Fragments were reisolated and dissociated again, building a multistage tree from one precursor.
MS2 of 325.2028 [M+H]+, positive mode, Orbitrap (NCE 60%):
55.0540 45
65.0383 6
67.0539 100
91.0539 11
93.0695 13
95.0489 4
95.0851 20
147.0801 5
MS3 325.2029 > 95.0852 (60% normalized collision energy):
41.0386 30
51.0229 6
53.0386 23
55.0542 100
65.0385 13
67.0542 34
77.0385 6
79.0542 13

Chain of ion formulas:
C19H25N4O+ -(C12H14N4O)-> C7H11+
{"formula": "C19H24N4O", "smiles": "Cc1cn(-c2ccccc2)nc1NC(=O)N(C)C(C1CC1)C1CC1"}
